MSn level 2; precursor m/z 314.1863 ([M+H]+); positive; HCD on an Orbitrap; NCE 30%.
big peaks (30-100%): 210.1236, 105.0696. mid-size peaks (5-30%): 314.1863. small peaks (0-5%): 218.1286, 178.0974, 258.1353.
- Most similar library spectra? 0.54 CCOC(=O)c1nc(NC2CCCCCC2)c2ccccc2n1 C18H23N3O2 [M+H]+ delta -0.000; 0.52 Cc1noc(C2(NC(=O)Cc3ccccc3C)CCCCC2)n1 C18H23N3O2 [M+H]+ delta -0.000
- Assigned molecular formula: C18H23N3O2
- Can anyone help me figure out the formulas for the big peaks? 210.1236 C10H16N3O2+; 105.0696 C8H9+
- Canonical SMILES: c1(COC)cc(=O)n(Cc2ccccc2C)c(N2CCCC2)n1
